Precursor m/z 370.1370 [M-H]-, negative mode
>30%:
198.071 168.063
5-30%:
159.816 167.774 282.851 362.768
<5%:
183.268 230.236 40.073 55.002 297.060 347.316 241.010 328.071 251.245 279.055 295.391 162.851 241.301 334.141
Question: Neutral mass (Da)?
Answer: 371.1445
Question: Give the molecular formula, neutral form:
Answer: C20H19F2N3O2
Question: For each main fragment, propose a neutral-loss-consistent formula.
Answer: 297.060 C17H9F2NO2-, 168.063 C9H8F2N-
Question: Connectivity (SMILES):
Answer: CC(NC(=O)N1CCOC(c2ccc(F)c(F)c2)C1)c1cccc(C#N)c1
Question: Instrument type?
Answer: Bruker timsTOF Pro 2
Question: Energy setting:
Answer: stepped 20/40/60 eV
Question: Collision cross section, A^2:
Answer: 198.8
